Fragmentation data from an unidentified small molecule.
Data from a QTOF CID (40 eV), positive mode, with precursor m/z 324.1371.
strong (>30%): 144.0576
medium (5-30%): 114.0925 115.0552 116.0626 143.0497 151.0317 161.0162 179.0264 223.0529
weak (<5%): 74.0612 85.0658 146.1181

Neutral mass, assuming [M+H]+: 324.1371 - 1.0073 = 323.1298 Da.
42 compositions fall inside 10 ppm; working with C17H22ClNO3 (+3.1 ppm; RDBE 7).
Main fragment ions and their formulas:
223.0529 C12H12ClO2+, loss of C5H11NO
179.0264 C10H8ClO+, loss of C7H15NO2
151.0317 C9H8Cl+, loss of C8H15NO3
116.0626 C9H8+, loss of C8H15ClNO3
115.0552 C9H7+, loss of C8H16ClNO3
Putative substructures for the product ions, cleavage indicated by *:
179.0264 *C(=O)C1CC1c1cccc(Cl)c1
151.0317 *C1CC1c1cccc(Cl)c1
116.0626 *c1cccc(C2CC2*)c1
115.0552 *c1cccc(C2CC2*)c1
Conclusion: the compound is COCC1(C)CN(C(=O)C2CC2c2cccc(Cl)c2)CCO1, formula C17H22ClNO3.
